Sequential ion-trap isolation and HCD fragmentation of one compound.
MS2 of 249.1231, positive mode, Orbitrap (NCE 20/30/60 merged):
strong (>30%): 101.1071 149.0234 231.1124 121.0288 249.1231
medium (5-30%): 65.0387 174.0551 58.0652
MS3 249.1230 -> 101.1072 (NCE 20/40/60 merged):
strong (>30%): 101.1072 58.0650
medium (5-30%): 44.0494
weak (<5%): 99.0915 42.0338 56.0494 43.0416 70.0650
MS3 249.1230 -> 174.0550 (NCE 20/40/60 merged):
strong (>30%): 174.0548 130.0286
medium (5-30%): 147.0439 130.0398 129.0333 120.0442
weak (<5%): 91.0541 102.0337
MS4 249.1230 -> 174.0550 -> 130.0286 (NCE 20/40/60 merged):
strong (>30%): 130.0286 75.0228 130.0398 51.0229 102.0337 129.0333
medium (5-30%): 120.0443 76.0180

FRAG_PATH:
C13H17N2O3+ -(C8H4O3)-> C5H13N2+
C13H17N2O3+ -(C3H9NO)-> C10H8NO2+ -(C2H4O)-> C8H4NO+
Question: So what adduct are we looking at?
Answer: [M+H]+
Question: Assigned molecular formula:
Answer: C13H16N2O3
Question: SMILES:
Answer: c1cccc(C(=O)N2CCN(C)CC2)c1C(=O)O
